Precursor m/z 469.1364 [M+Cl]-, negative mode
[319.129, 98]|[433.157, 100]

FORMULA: C23H20F2N6O
PRECURSOR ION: C23H20ClF2N6O-
SMILES: Cc1nn(-c2ccc(Nc3ccc(NC(=O)c4c(F)cccc4F)cc3)nn2)c(C)c1C
INSTRUMENT: Orbitrap ID-X
COLLISION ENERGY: 15% (normalized)
